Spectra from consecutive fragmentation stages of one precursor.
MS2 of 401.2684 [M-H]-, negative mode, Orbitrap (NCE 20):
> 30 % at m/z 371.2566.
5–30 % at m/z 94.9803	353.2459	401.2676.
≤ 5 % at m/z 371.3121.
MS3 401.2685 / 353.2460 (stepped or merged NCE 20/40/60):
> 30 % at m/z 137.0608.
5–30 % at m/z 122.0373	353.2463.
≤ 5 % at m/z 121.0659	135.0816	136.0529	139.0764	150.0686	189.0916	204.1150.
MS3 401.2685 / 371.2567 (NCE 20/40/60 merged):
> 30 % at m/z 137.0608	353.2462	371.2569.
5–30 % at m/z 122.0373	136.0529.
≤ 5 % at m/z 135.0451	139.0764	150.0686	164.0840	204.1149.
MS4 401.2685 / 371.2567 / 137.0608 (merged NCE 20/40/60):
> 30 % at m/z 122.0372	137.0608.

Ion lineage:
C25H37O4-, minus CH4O2 gives C24H33O2-
C25H37O4-, minus CH2O gives C24H35O3-
What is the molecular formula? C25H38O4
What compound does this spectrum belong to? Terpestacin
Deduced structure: OC1CCC(C)=CCCC(C)=CCC2(C)C(=O)C(O)=C(C(C)CO)C2CC=C1C
Most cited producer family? Apiosporaceae
